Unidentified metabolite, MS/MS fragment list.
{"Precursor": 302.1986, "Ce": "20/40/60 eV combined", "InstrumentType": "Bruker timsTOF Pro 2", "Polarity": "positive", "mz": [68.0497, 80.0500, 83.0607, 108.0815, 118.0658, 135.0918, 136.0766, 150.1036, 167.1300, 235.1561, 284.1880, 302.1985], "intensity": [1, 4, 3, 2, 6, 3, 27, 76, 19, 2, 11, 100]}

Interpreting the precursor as [M+H]+ gives M = 302.1986 - 1.0073, i.e. 301.1913 Da.
Formula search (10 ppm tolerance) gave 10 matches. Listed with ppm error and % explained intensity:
C13H24FN5O2 -0.3 ppm, 95%
C14H28N3O2P -2.0 ppm, 96%
C16H23N5O +3.5 ppm, 100%
C13H27N5OS -7.7 ppm, 88%
C16H23N5O was retained as the molecular formula: +3.5 ppm, RDBE 8, best fragment agreement.
MS2 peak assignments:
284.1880 C16H22N5+, loss of water (H2O)
167.1300 C8H15N4+, loss of C8H9NO
150.1036 C8H12N3+, loss of C8H12N2O
136.0766 C8H10NO+, loss of C8H14N4
135.0918 C8H11N2+, loss of C8H13N3O
118.0658 C8H8N+, loss of C8H16N4O
80.0500 C5H6N+, loss of C11H18N4O
We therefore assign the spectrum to CCc1nc2n(n1)CCCC2NC(=O)CCCn1cccc1, a compound of formula C16H23N5O.
